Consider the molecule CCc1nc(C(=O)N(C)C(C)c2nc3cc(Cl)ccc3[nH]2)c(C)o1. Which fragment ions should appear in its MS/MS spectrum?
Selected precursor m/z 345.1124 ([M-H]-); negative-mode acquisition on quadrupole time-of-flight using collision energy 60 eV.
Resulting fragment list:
177.0227:100 C9H6ClN2-
141.0455:94 C9H5N2-
138.0432:45
123.0197:20
151.0065:7 C7H4ClN2-
110.0608:6 C6H8NO-
208.0639:6 C10H11ClN3-
86.0612:5 C4H8NO-
152.0584:5
176.0016:4
137.0346:2 C6H5N2O2-
111.0568:2 C5H7N2O-
CCS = 187.3
